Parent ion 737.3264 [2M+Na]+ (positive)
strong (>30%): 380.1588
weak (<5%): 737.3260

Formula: C19H23N3O4
Fragments: 380.1588 C19H23N3NaO4+
Rdbe: 10
Instrument: Bruker timsTOF Pro 2
Collision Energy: 20 eV
Ccs: 256.9
